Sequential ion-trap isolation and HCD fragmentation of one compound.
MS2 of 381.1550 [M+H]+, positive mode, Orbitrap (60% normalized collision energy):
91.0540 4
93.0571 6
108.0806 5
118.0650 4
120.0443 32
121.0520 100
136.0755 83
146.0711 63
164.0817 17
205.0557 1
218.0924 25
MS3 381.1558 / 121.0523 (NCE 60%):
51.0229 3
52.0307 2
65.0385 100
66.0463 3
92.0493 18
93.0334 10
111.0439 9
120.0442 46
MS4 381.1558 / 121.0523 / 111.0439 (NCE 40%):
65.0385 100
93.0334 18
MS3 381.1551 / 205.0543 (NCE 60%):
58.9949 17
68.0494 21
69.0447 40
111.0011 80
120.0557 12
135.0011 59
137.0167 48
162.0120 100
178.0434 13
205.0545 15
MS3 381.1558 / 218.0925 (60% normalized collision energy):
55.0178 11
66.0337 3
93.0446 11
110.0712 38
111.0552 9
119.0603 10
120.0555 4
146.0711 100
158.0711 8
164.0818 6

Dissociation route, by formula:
C20H21N4O4+, minus C13H14N3O3 gives C7H7NO+
C20H21N4O4+, minus C9H9NO2 gives C11H12N3O2+
1. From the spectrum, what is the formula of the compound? C20H20N4O4
2. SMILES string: COc1ccccc1N1CC(C(=O)N2CCC(=O)Nc3ccncc32)CC1=O
3. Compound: 1-(2-methoxyphenyl)-4-{2-oxo-1H,2H,3H,4H,5H-pyrido[3,4-b][1,4]diazepine-5-carbonyl}pyrrolidin-2-one
